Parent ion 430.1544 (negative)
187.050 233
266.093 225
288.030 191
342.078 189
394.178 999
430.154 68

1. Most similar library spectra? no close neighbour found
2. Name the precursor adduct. [M+Cl]-
3. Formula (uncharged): C22H25N3O4
4. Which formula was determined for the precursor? C22H25ClN3O4-
5. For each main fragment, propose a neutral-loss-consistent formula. 394.178 C22H24N3O4-; 266.093 C15H12N3O2-; 187.050 C10H7N2O2-
6. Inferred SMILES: CCOC1CC(NC(=O)c2cccc(NC(=O)c3cccnc3)c2)C12CCCO2
7. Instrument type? Orbitrap ID-X
8. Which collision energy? merged NCE 15/20/60
